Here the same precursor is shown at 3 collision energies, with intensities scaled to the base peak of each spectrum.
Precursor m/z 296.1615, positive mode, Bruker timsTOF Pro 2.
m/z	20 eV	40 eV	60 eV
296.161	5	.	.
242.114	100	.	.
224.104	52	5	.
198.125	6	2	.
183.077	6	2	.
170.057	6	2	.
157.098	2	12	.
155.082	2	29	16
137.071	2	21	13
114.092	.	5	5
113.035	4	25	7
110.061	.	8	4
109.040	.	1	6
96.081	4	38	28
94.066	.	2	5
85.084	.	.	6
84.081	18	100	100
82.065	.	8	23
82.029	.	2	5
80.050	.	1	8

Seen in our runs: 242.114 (C10H16N3O4+) tops the low-energy scan, 84.081 (C5H10N+) tops the high-energy scan.
- How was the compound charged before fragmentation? [M+H]+
- Determine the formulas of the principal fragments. 242.114 C10H16N3O4+, 224.104 C10H14N3O3+, 113.035 C4H5N2O2+, 96.081 C6H10N+, 84.081 C5H10N+, 82.065 C5H8N+
- Formula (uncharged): C14H21N3O4
- Molecular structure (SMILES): Cc1nn(CC(=O)N2CCCC(OCC3CC3)C2)c(=O)o1
